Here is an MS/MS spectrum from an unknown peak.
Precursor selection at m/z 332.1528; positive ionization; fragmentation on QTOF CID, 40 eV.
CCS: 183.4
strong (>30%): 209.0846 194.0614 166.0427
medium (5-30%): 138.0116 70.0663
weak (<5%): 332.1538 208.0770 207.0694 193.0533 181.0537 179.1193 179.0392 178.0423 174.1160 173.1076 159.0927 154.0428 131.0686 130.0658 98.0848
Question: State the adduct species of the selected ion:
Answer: [M+H]+
Question: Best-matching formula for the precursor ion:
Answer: C18H23ClN3O+
Question: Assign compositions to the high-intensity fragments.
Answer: 209.0846 C11H14ClN2+; 181.0537 C9H10ClN2+; 174.1160 C11H14N2+; 166.0427 C9H9ClN+; 154.0428 C8H9ClN+; 138.0116 C7H5ClN+; 70.0663 C4H8N+
Question: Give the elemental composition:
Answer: C18H22ClN3O
Question: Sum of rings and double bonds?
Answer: 9
Question: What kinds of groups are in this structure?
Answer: tertiary amine; aniline nitrogen; benzene ring; piperazine; aryl chloride
Question: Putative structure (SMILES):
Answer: Clc1ccccc1N1CCN(Cc2noc3c2CCCC3)CC1
Question: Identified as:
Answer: 3-{[4-(2-chlorophenyl)piperazin-1-yl]methyl}-4,5,6,7-tetrahydro-1,2-benzoxazole
